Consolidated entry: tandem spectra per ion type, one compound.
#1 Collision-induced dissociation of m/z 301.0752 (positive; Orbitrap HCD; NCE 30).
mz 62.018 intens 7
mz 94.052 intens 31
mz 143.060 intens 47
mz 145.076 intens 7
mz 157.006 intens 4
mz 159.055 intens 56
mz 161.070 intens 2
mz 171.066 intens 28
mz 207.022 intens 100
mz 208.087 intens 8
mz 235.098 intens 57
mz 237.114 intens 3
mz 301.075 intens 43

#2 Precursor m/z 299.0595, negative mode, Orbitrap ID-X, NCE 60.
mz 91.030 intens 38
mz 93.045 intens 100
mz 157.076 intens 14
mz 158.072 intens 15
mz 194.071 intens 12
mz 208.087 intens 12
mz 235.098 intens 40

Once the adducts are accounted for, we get 300.0679 from 301.0752 as [M+H]+; 300.0668 from 299.0595 as [M-H]-.
Formula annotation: C14H12N4O2S. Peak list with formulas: from the [M+H]+ precursor, 207.022 C9H7N2O2S+, 157.006 C5H5N2O2S+, 145.076 C9H9N2+, 94.052 C5H6N2+. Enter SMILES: O=S(=O)(Nc1ccccn1)c1ccc(-n2cccn2)cc1.
